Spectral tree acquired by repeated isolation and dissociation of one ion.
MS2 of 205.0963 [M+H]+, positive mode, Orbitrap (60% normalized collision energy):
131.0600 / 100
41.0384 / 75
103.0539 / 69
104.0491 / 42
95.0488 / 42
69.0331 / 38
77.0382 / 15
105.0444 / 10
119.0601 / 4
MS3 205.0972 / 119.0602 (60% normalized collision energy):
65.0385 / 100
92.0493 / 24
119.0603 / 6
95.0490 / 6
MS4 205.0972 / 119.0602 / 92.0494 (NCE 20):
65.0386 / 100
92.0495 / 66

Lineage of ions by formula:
C11H13N2O2+, minus C4H6O2 gives C7H7N2+, minus CHN gives C6H6N+
Which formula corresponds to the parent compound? C11H12N2O2
Any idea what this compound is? 3-(1H-indazol-1-yl)-2-methylpropanoic acid
Proposed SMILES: CC(Cn1ncc2ccccc21)C(=O)O
